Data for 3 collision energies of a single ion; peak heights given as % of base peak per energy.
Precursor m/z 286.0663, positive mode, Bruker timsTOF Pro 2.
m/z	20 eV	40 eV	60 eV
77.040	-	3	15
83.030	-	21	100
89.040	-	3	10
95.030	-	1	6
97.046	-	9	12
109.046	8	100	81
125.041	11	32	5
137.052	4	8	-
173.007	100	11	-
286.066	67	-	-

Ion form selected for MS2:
[M+H]+
Which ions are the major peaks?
173.007 C7H6FO2S+; 109.046 C7H6F+; 97.046 C6H6F+
Which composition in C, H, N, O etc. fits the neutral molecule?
C11H12FN3O3S
Structure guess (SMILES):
CCc1nnc(NS(=O)(=O)c2ccc(C)cc2F)o1
